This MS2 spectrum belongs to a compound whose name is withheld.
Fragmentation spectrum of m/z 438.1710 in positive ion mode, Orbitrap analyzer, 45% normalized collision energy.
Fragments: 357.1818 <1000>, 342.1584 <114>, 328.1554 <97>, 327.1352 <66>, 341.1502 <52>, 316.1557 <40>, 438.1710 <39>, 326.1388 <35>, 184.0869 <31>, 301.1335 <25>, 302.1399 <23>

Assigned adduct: [M+H]+. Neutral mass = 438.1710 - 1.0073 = 437.1637 Da.
Note: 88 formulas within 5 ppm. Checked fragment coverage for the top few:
C21H29ClN3O3P +0.5 ppm, 98%
C21H23N7O2S +0.8 ppm, 100%
C18H24FN7O3S -1.9 ppm, 98%
Formula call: C21H23N7O2S | +0.8 ppm | RDBE 14
Consistent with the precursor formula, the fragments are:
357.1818 C21H21N6+, loss of H3NO2S
342.1584 C20H18N6+, loss of CH6NO2S
341.1502 C20H17N6+, loss of CH7NO2S
328.1554 C20H18N5+, loss of CH6N2O2S
184.0869 C11H10N3+, loss of C10H14N4O2S
Spectrum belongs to Pazopanib (C21H23N7O2S); structure given as Cc1ccc(Nc2nccc(N(C)c3ccc4c(C)n(C)nc4c3)n2)cc1S(N)(=O)=O.
Isomers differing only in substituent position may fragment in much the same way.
